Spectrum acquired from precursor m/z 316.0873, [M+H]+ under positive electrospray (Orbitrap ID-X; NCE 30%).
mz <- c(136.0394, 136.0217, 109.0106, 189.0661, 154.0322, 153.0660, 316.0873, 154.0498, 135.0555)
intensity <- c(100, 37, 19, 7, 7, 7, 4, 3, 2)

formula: C14H13N5O2S
fragments: 153.0660 C7H9N2O2+; 136.0394 C7H6NO2+
smiles: n1nn(-c2ccsc2)cc1CNC(=O)c1cccnc1OC
